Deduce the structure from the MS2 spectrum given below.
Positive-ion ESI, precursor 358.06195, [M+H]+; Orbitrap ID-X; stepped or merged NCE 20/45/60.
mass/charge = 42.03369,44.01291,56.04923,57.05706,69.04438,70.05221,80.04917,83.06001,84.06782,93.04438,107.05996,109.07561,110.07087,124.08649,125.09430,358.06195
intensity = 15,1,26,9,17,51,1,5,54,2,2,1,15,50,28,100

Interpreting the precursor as [M+H]+ gives M = 358.06195 - 1.0073, i.e. 357.0547 Da.
Of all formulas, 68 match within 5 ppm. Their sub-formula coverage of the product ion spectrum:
C18H10F3N3S -0.2 ppm, 100%
C17H13Cl2N5 -0.4 ppm, 100%
C13H16N3O5PS -0.4 ppm, 100%
C14H16ClN3O4S -0.9 ppm, 100%
The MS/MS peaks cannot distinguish C14H16ClN3O4S from C17H13Cl2N5. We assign C14H16ClN3O4S (-0.9 ppm error, RDBE 8).
MS2 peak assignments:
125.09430 C6H11N3+, loss of C8H6ClO4S
124.08649 C6H10N3+, loss of C8H7ClO4S
110.07087 C5H8N3+, loss of C9H9ClO4S
83.06001 C4H7N2+, loss of C10H10ClNO4S
Explained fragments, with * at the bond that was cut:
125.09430 *Nc1cn(C)nc1CC
124.08649 *Nc1cn(C)nc1CC
83.06001 *c1cn(C)nc1*
Result: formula C14H16ClN3O4S, SMILES CCc1nn(C)cc1NS(=O)(=O)c1cc2c(cc1Cl)OCCO2
